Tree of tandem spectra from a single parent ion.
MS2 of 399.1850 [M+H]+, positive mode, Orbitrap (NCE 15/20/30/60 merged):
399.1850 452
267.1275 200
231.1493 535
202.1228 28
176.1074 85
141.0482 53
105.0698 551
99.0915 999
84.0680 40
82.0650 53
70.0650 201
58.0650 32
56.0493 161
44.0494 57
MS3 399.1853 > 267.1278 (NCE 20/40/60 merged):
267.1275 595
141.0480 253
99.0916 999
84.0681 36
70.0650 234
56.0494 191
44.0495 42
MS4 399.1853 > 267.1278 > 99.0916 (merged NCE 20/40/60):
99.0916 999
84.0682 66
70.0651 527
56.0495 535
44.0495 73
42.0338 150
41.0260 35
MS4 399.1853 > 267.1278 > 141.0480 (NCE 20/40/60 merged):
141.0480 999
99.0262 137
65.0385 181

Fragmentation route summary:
C21H27N4O2S+ -(C9H8O)-> C12H19N4OS+ -(C7H8N2OS)-> C5H11N2+
C21H27N4O2S+ -(C9H8O)-> C12H19N4OS+ -(C6H10N2O)-> C6H9N2S+
1. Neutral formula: C21H26N4O2S
2. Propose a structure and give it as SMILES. C1CN(C(=O)Cc2ccc(C)cc2)CCN1CC(=O)Nc1nc2c(s1)CCC2
